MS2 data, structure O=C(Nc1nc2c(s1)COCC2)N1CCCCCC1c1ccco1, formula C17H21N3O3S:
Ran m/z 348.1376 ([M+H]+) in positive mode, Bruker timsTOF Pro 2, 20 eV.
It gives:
mz,intensity,formula
81.0338,28,C5H5O+
84.0811,247,C5H10N+
121.1014,26,C9H13+
127.0326,39,C5H7N2S+
149.0967,100,C10H13O+
157.0437,997,C6H9N2OS+
159.0409,51,
166.1233,377,C10H16NO+
183.0228,193,
192.1022,82,C11H14NO2+
266.0956,100,C12H16N3O2S+
348.1382,999,C17H22N3O3S+
CCS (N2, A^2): 181.8
